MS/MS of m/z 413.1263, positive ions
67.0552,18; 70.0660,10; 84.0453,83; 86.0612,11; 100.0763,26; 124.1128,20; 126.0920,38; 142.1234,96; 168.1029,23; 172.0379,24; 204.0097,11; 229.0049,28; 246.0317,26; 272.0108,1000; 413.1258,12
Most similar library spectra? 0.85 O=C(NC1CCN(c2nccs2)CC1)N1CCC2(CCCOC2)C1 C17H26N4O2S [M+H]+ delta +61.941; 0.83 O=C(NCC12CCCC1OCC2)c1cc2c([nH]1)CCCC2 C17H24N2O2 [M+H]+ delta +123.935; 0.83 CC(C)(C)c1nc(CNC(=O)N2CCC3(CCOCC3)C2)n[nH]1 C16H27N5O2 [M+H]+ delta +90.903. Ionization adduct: [M+H]+. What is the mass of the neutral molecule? 412.1181. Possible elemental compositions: C18H19F3N4O2S (+2.3 ppm), C21H24ClF2O2P (+4.8 ppm), C11H25FN2O11S (+6.6 ppm); 216 CHNOPSFCl formulas within 10 ppm. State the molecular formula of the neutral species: C18H19F3N4O2S. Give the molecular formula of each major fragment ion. 272.0108 C10H5F3N3OS+; 142.1234 C8H16NO+; 126.0920 C7H12NO+; 84.0453 C4H6NO+. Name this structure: 2-cyclopropyl-6-methyl-N-{5-[4-(trifluoromethyl)phenyl]-1,3,4-thiadiazol-2-yl}morpholine-4-carboxamide. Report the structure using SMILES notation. CC1CN(C(=O)Nc2nnc(-c3ccc(C(F)(F)F)cc3)s2)CC(C2CC2)O1. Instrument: Bruker timsTOF Pro 2. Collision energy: 40 eV. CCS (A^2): 203.5.
